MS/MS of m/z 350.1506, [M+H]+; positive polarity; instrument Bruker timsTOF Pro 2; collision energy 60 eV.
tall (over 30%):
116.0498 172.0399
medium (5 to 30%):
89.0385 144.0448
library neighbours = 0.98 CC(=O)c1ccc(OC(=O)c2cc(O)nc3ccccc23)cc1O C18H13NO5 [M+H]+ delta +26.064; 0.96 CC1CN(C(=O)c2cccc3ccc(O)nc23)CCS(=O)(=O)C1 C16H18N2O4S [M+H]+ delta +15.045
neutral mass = 349.1426
candidate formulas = C12H21ClFN7O2 (+1.1 ppm), C20H19N3O3 (+2.0 ppm), C10H25FN3O7P (+5.5 ppm); 64 CHNOPSFCl formulas within 10 ppm
formula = C20H19N3O3
fragments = 172.0399 C10H6NO2+; 144.0448 C9H6NO+; 116.0498 C8H6N+
smiles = O=C(c1cccc2ccc(O)nc12)N1CCC(OCc2ccncc2)C1
